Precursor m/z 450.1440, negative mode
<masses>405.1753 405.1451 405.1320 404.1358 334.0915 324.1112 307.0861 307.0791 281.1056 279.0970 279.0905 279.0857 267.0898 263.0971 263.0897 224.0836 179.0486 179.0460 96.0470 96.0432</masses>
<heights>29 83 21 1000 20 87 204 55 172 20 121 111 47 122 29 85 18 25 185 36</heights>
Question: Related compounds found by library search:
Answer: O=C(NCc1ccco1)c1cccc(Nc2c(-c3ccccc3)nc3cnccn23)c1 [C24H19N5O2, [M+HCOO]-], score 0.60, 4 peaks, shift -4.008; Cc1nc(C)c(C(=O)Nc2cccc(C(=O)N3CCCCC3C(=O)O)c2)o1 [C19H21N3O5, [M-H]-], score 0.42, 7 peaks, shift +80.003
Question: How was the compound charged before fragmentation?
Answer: [M+HCOO]-
Question: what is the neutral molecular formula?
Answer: C21H19N5O4
Question: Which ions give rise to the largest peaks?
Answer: 405.1451 C21H19N5O4-, 404.1358 C21H18N5O4-, 324.1112 C16H14N5O3-, 281.1056 C15H13N4O2-, 279.0905 C15H11N4O2-, 267.0898 C14H11N4O2-, 224.0836 C13H10N3O-, 96.0470 C5H6NO-
Question: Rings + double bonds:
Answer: 15
Question: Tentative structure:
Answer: Cn1c(=O)[nH]c2ncc(-c3cccc(C(=O)NCC(=O)NCc4ccco4)c3)cc21
Question: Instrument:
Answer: Bruker timsTOF Pro 2
Question: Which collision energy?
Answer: 40 eV
Question: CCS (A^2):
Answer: 204.4
